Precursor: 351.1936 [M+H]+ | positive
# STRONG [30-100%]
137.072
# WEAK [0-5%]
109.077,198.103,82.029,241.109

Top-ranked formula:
C19H22N6O
Which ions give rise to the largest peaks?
198.103 C12H12N3+, 137.072 C7H9N2O+, 109.077 C6H9N2+
Groups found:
amide; benzene ring; pyrrolidine; pyrazole
Proposed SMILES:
n1(C)cc(C(=O)N2CCCC2c2nc(-c3ccccc3)n[nH]2)c(CC)n1
Putative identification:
5-[1-(3-ethyl-1-methyl-1H-pyrazole-4-carbonyl)pyrrolidin-2-yl]-3-phenyl-1H-1,2,4-triazole
Instrument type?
Bruker timsTOF Pro 2
CE:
40 eV
Collision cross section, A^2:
187.5
